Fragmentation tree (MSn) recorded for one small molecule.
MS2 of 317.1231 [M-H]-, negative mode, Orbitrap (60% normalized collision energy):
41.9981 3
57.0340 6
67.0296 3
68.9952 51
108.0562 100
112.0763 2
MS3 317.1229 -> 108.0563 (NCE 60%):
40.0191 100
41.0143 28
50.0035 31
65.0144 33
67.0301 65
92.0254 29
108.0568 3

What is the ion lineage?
C13H16F3N4O2- -(C8H10F3NO2)-> C5H6N3-
FORMULA	C13H17F3N4O2
SMILES	Cc1nccc(NC(=O)N2CCCC(O)(C(F)(F)F)CC2)n1
